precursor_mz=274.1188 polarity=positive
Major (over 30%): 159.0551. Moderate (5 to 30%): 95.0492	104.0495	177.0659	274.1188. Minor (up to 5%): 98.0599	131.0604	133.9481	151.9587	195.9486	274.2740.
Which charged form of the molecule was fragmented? [M+H]+
Molecular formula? C14H15N3O3
Peak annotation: 159.0551 C9H7N2O+, 131.0604 C8H7N2+, 98.0599 C5H8NO+
Inferred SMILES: Cn1nc(C(=O)N2CCC(C(=O)O)C2)c2ccccc21
Instrument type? Orbitrap ID-X
Collision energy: merged NCE 20/30/60
